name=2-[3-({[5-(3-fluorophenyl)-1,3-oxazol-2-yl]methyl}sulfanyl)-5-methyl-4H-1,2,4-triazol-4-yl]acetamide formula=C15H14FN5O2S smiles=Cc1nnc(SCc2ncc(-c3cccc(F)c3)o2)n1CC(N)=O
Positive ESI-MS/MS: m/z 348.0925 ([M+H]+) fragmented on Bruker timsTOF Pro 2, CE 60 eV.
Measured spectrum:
75.0233 66
95.0294 127
101.0389 505
121.0453 999
123.0244 231
129.0452 36
